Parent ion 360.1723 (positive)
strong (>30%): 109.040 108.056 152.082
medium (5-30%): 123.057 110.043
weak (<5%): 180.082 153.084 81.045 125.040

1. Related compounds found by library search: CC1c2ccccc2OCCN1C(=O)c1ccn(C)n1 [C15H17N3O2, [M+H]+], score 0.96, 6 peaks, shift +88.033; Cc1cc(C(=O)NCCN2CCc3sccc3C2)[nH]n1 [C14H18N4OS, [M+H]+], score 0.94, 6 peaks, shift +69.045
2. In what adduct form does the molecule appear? [M+H]+
3. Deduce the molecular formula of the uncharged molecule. C19H22FN3O3
4. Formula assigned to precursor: C19H23FN3O3+
5. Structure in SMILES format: Cc1cn(C2CCOCC2)nc1C(=O)N1CCOc2ccc(F)cc2C1
6. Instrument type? Bruker timsTOF Pro 2
7. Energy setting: 60 eV
8. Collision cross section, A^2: 176.0
